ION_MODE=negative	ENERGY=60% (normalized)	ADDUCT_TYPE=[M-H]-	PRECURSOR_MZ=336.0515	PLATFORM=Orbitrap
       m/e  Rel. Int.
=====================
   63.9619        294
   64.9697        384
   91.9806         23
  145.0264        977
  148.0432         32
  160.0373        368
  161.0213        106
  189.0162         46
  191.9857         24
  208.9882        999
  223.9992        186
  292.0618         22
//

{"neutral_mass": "337.0596", "formula": "C13H14F3NO4S", "fragments": "148.0432 C5H10NO2S-, 145.0264 C7H4F3-, 64.9697 HO2S-, 63.9619 O2S-", "smiles": "FC(F)(F)c1cccc(S(=O)(=O)N2CCCC2CC(=O)O)c1"}
